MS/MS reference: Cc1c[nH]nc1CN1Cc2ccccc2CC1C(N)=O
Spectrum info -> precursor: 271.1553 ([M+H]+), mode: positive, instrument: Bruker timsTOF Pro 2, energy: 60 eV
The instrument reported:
77.040 3 C6H5+
95.061 95 C5H7N2+
103.055 7 C8H7+
105.071 10 C8H9+
115.055 13 C9H7+
117.058 19 C8H7N+
130.066 100 C9H8N+
132.082 41 C9H10N+
